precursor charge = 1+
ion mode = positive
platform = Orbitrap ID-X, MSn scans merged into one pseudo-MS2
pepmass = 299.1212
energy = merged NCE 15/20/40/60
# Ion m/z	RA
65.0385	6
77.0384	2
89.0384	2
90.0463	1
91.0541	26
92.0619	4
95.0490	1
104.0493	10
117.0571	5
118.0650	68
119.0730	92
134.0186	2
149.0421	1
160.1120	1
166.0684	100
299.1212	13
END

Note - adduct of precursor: [M+H-H2O]+. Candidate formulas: C17H20N2O2S (-0.2 ppm), C25H16 (-2.3 ppm), C12H20F4N2OS (+3.9 ppm), C10H23ClFN4O2P (+4.3 ppm); 25 CHNOPSFCl formulas within 5 ppm. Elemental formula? C17H20N2O2S. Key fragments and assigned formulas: 166.0684 C9H12NS+; 119.0730 C8H9N+; 118.0650 C8H8N+; 104.0493 C7H6N+; 91.0541 C7H7+. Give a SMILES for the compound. CSc1ccc(C(O)CNC(=O)Nc2ccccc2C)cc1.
